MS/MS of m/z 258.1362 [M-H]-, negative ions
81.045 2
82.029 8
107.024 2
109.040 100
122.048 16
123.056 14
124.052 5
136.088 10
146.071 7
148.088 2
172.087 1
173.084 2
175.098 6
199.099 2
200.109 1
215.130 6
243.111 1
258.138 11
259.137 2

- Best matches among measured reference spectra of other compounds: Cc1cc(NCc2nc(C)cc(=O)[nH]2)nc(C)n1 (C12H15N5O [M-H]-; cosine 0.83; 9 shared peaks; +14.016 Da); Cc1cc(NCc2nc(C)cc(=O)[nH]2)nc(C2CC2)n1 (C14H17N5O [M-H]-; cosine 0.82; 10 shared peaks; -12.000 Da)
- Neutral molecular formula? C13H17N5O
- Deduced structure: Cc1cc(=O)[nH]c(CNc2nc(C)nc(C)c2C)n1
- Substance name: 6-methyl-2-{[(2,5,6-trimethylpyrimidin-4-yl)amino]methyl}-3,4-dihydropyrimidin-4-one
- Instrument: Bruker timsTOF Pro 2
- CE: 40 eV
- Collision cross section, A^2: 169.1
